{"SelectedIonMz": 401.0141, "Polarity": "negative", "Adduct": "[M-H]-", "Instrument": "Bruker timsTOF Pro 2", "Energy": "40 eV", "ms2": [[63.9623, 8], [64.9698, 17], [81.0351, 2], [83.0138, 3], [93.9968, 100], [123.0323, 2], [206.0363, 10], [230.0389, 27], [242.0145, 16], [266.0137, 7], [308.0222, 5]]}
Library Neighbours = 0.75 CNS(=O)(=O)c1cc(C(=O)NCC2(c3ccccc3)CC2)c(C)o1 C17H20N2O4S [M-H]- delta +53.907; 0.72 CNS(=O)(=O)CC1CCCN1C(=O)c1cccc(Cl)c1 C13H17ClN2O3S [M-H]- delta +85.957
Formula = C16H16Cl2N2O4S
Precursor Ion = C16H15Cl2N2O4S-
Fragments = 308.0222 C15H12Cl2NO2-; 266.0137 C13H10Cl2NO-; 93.9968 CH4NO2S-; 64.9698 HO2S-; 63.9623 O2S-
Groups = amide, sulfonamide, benzene ring, furan, aryl chloride
Smiles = CNS(=O)(=O)c1cc(C(=O)N2CCc3c(Cl)cc(Cl)cc3C2)c(C)o1
